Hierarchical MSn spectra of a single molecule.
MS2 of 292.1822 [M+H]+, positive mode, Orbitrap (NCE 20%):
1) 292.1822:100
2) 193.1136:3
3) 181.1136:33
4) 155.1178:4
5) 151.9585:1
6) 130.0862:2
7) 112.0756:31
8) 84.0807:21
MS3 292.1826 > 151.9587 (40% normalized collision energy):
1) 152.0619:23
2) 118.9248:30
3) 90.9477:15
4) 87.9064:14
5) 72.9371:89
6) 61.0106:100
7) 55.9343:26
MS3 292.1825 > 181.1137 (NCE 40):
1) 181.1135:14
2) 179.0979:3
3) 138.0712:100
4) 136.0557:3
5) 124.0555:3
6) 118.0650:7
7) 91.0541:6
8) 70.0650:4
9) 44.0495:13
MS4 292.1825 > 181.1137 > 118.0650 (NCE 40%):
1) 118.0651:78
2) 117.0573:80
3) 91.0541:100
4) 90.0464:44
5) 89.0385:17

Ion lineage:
C16H23FN3O+ -(C6H9NO)-> C10H14FN2+ -(C2H6FN)-> C8H8N+
Question: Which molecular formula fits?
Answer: C16H22FN3O
Question: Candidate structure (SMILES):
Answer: CC1(C(=O)N2CCN(c3ccccc3F)CC2)CCNC1
